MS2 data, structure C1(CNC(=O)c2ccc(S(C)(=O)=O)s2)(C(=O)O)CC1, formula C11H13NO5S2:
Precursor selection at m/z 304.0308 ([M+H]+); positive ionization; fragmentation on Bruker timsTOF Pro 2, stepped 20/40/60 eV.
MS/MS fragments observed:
# High (>30%)
97.982,188.968,286.020
# Mid (5-30%)
68.979,69.987,126.985,190.965,243.014,288.017
# Low (<5%)
81.987,99.978,109.982,124.056,125.977
